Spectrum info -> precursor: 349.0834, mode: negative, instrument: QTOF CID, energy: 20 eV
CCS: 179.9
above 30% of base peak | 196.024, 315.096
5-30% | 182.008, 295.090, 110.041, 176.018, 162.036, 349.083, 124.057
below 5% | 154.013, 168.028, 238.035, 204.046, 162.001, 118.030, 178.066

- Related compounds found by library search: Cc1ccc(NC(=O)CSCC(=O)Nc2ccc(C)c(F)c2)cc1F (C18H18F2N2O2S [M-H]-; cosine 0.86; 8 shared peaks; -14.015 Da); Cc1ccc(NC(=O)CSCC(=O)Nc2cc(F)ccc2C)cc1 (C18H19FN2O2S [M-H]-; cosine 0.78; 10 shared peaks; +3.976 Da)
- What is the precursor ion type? [M-H]-
- Give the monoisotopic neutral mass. 350.0901
- Possible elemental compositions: C17H16F2N2O2S (+1.8 ppm), C12H11F5N6O (-2.2 ppm), C22H19ClS (+3.1 ppm), C13H23N2O3PS2 (+5.4 ppm); 119 CHNOPSFCl formulas within 10 ppm
- Formula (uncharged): C17H16F2N2O2S
- Give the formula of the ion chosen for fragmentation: C17H15F2N2O2S-
- Assign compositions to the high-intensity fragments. 295.090 C17H15N2OS-, 196.024 C9H7FNOS-, 182.008 C8H5FNOS-
- What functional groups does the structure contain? amide; thioether; benzene ring; aryl fluoride
- Structure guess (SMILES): Cc1ccc(NC(=O)CSCC(=O)Nc2ccccc2F)cc1F
